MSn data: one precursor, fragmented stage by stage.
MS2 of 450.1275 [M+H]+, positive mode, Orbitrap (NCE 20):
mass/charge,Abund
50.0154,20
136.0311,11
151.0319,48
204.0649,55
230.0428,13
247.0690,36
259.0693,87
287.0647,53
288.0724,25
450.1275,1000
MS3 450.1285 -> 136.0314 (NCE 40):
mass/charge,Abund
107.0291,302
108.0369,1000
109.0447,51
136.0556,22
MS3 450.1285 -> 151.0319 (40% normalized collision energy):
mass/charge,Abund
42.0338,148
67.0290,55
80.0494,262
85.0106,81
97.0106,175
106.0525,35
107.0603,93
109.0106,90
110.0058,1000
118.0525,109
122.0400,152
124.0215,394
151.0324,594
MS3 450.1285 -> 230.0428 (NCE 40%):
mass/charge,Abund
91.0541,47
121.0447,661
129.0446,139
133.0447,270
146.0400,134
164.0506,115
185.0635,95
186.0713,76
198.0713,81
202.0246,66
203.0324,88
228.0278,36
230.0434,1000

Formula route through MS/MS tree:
C24H21FN3O3S+ -(C17H14FNO3)-> C7H7N2S+
C24H21FN3O3S+ -(C11H12N2O3)-> C13H9FNS+
Formula	C24H20FN3O3S
Smiles	c1cc(C2CC(c3cccs3)=NN2C(=O)COc2cccc3c2CCNC3=O)ccc1F
